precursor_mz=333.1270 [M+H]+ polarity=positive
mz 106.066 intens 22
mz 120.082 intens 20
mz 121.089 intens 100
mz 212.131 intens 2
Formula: C17H20N2O3S
Fragments: 121.089 C8H11N+; 120.082 C8H10N+; 106.066 C7H8N+
Groups: amide, aniline nitrogen, sulfonamide, benzene ring
Smiles: CC(=O)Nc1cc(S(=O)(=O)Nc2ccc(C)cc2C)ccc1C
Instrument: Bruker timsTOF Pro 2
Collision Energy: 40 eV
Ccs: 168.4
